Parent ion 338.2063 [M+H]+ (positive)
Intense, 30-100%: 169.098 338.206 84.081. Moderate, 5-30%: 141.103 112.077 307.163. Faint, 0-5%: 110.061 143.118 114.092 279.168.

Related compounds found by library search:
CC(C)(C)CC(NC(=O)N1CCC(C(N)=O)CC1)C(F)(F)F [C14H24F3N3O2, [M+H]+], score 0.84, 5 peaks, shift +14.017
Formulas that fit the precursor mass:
C18H28FN3S (+0.7 ppm), C10H24FN9O3 (+1.2 ppm), C15H26F3N3O2 (+3.9 ppm), C14H28FN3O5 (-6.7 ppm), C16H32ClNO4 (-8.8 ppm); 24 CHNOPSFCl formulas within 10 ppm
Give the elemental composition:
C15H26F3N3O2
Losses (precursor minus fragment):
CH5N (methylamine) to 307.163
Diagnostic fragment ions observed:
84.081 = tetrahydropyridinium (piperidine type)
List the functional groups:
amide; urea; piperidine; trifluoromethyl
Structure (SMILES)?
CNC(=O)C1CCCN(C(=O)NC(CC(C)(C)C)C(F)(F)F)C1
Instrument:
Bruker timsTOF Pro 2
Which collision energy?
20/40/60 eV combined
Collision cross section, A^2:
175.3
